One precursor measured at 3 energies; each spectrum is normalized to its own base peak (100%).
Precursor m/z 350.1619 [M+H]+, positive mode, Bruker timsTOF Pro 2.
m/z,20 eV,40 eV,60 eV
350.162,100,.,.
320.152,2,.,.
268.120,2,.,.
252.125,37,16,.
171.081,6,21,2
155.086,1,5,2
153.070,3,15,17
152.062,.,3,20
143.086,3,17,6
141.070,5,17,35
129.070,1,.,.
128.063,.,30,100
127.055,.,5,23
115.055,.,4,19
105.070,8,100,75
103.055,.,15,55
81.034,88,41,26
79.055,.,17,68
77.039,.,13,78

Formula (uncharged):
C19H19N5O2
Common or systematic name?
N-[(3-{[(furan-2-yl)methoxy]methyl}phenyl)methyl]-1-methyl-1H-pyrazolo[3,4-d]pyrimidin-4-amine
Suggested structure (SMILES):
Cn1ncc2c(NCc3cccc(COCc4ccco4)c3)ncnc21
